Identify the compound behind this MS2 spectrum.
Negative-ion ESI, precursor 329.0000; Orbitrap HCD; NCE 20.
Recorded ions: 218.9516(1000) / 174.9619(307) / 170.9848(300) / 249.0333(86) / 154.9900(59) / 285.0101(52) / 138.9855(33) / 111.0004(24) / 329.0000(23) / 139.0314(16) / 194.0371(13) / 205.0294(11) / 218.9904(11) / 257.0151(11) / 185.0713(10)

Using [M-H]-, the arithmetic 329.0000 + 1.0073 gives 330.0073 Da for M.
Elemental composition C12H11ClN2O5S (-1.3 ppm, RDBE 8), picked from 64 formulas within 5 ppm.
Candidate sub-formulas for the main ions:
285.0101 C11H10ClN2O3S-, loss of carbon dioxide (CO2)
249.0333 C11H9N2O3S-, loss of CHClO2
218.9516 C7H4ClO4S-, loss of C5H6N2O
174.9619 C6H4ClO2S-, loss of C6H6N2O3
154.9900 C7H4ClO2-, loss of C5H6N2O3S
138.9855 C6H3O2S-, loss of C6H7ClN2O3
Pieces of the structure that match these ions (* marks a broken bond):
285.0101 *c1ccc(S(=O)(=O)Nc2cnoc2CC)cc1Cl
249.0333 *c1ccc(S(=O)(=O)Nc2cnoc2CC)cc1*
218.9516 *S(=O)(=O)c1ccc(C(=O)O)c(Cl)c1
174.9619 *c1ccc(S(*)(=O)=O)cc1Cl
So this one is 2-chloro-4-[(5-ethyl-1,2-oxazol-4-yl)sulfamoyl]benzoic acid, C12H11ClN2O5S, with SMILES c1c(S(=O)(=O)Nc2cnoc2CC)ccc(C(=O)O)c1Cl.
